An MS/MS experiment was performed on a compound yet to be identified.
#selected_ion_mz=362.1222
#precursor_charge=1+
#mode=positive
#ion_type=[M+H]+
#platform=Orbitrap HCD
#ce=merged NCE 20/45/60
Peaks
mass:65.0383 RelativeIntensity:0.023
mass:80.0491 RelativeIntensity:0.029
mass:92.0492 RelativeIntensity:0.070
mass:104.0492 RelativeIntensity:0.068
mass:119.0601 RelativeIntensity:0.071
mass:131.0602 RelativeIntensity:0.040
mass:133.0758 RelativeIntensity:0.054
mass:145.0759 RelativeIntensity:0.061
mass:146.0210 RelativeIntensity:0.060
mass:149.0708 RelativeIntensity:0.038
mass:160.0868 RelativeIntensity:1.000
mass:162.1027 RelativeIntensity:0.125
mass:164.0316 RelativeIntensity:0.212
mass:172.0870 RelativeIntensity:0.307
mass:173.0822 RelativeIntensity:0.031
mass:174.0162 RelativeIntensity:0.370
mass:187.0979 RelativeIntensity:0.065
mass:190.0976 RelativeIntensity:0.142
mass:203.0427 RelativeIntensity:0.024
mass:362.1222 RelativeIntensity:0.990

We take [M+H]+, so the intact neutral weighs 362.1222 - 1.0073 = 361.1149 Da.
Q: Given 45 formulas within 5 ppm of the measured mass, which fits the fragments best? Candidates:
C17H14F3N5O -0.3 ppm, 100%
C12H20N5O6P -0.5 ppm, 100%
C14H15F4N5O2 -3.5 ppm, 100%
Same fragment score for C17H14F3N5O and C12H20N5O6P; reported formula C17H14F3N5O (error -0.3 ppm, RDBE 12).
How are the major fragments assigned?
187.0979 C10H11N4+, loss of C7H4F3NO
174.0162 C7H3F3NO+, loss of C10H12N4
172.0870 C10H10N3+, loss of C7H5F3N2O
162.1027 C9H12N3+, loss of C8H3F3N2O
160.0868 C9H10N3+, loss of C8H5F3N2O
146.0210 C6H3F3N+, loss of C11H12N4O
145.0759 C9H9N2+, loss of C8H6F3N3O
133.0758 C8H9N2+, loss of C9H6F3N3O
119.0601 C7H7N2+, loss of C10H8F3N3O
For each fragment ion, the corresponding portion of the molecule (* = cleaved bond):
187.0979 *N1CCc2c(cnc3cc(C)nn23)C1
174.0162 *C(=O)c1ccc(C(F)(F)F)nc1
172.0870 *CCc1c(C*)cnc2cc(C)nn12
146.0210 *c1ccc(C(F)(F)F)nc1
Verdict: Cc1cc2ncc3c(n2n1)CCN(C(=O)c1ccc(C(F)(F)F)nc1)C3 (formula C17H14F3N5O).
